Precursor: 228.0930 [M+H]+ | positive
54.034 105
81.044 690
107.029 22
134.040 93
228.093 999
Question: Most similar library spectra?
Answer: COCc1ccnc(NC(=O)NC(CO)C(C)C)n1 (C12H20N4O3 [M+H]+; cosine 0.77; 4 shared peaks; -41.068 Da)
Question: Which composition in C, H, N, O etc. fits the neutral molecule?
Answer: C13H10FN3
Question: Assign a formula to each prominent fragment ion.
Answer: 134.040 C8H5FN+; 81.044 C4H5N2+
Question: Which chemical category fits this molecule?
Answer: Benzene and substituted derivatives / Benzonitriles
Question: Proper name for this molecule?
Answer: osilodrostat
Question: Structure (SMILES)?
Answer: N#Cc1ccc(C2CCc3cncn32)c(F)c1
Question: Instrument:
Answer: Orbitrap ID-X
Question: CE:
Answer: merged NCE 15/20/45/60
